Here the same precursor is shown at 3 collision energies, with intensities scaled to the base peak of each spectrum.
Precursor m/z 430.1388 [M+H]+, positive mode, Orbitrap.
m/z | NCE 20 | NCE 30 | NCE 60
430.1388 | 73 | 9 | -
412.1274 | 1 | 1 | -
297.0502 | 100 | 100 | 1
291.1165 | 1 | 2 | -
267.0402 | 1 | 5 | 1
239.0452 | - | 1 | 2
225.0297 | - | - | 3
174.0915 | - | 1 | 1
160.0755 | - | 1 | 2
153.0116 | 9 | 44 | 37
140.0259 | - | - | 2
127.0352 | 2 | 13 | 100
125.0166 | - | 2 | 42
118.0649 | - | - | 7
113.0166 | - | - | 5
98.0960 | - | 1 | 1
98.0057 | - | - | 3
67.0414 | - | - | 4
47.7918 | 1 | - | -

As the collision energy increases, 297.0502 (C13H11F2N2O2S+) gives way to 127.0352 (C7H5F2+) as the dominant ion.
Formula	C22H21F2N3O2S
Smiles	O=C(CSc1ncc(CO)n1Cc1c(F)cccc1F)N1CCCc2ccccc21
